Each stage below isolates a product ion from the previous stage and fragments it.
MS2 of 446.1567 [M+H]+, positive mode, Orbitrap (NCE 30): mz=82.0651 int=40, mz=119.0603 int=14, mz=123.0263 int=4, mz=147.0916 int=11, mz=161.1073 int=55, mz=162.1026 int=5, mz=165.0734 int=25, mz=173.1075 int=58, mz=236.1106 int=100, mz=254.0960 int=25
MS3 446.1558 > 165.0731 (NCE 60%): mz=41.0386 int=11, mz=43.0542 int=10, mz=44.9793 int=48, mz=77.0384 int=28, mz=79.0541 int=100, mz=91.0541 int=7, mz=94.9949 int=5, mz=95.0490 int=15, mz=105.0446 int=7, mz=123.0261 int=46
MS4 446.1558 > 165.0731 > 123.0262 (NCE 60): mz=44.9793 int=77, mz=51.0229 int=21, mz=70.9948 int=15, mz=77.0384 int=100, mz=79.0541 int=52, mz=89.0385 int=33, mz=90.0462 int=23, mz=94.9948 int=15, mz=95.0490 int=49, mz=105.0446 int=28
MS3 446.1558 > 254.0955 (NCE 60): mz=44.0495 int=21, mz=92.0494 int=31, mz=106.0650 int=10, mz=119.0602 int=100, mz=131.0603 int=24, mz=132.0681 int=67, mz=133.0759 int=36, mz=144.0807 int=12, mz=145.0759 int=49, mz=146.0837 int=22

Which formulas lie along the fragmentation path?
C22H28N3O3S2+ -(C12H15N3O3S)-> C10H13S+ -(C3H6)-> C7H7S+
C22H28N3O3S2+ -(C11H12OS)-> C11H16N3O2S+
Question: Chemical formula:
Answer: C22H27N3O3S2
Question: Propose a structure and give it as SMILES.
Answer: CC(C)Sc1ccc(CC(=O)NCCN2c3ccccc3N(C3CC3)S2(=O)=O)cc1
